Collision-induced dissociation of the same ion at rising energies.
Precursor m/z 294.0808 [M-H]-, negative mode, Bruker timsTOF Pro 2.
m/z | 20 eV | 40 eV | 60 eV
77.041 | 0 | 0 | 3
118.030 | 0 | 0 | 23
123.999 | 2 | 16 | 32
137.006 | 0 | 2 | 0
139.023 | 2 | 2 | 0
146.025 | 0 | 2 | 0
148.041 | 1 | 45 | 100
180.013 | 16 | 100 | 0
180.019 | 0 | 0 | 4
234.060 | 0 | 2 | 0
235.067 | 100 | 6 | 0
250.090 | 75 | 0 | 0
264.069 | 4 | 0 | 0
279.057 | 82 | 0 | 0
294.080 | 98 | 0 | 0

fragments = 279.057 C13H13NO4S-, 250.090 C13H16NO2S-, 235.067 C12H13NO2S-, 180.013 C8H6NO2S-, 123.999 C6H4OS-, 118.030 C7H4NO-
formula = C14H17NO4S
smiles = CS(=O)c1ccc(C(=O)N2CCC(C)(C(=O)O)C2)cc1
